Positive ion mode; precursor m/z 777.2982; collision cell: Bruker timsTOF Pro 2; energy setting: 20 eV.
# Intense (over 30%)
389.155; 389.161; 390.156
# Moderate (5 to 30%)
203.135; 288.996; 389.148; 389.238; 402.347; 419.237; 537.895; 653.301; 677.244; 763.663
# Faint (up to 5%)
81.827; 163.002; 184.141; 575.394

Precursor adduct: [2M+H]+. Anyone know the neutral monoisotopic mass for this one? 388.1457. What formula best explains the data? C20H24N2O4S. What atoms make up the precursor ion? C40H49N4O8S2+. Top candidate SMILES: CS(=O)(=O)c1cccc(Oc2ncccc2CNC2COC3(CCC3)C2)c1. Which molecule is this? N-{[2-(3-methanesulfonylphenoxy)pyridin-3-yl]methyl}-5-oxaspiro[3.4]octan-7-amine.
